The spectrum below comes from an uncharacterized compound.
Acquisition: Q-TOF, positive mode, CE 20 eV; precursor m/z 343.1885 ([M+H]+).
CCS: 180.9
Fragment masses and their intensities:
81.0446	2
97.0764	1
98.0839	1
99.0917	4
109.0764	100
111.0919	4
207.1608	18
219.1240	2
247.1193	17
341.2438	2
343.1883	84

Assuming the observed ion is [M+H]+, M is 343.1885 - 1.0073 = 342.1812 Da.
Taking C17H22N6O2 from the 46 candidates at 10 ppm (+2.3 ppm error, RDBE 10).
Consistent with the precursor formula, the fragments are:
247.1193 C12H15N4O2+, loss of C5H8N2
207.1608 C11H19N4+, loss of C6H4N2O2
111.0919 C6H11N2+, loss of C11H12N4O2
109.0764 C6H9N2+, loss of C11H14N4O2
99.0917 C5H11N2+, loss of C12H12N4O2
Rough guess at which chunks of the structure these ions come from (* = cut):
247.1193 *CN1CCN(Cc2nc(-c3ccco3)no2)CC1
207.1608 *CN1CCN(Cc2nccn2CC)CC1
111.0919 *Cc1nccn1CC
109.0764 *Cc1nccn1CC
The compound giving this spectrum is 1-[(1-ethyl-1H-imidazol-2-yl)methyl]-4-{[3-(furan-2-yl)-1,2,4-oxadiazol-5-yl]methyl}piperazine, C17H22N6O2, SMILES C1CN(Cc2nccn2CC)CCN1Cc1nc(-c2ccco2)no1.
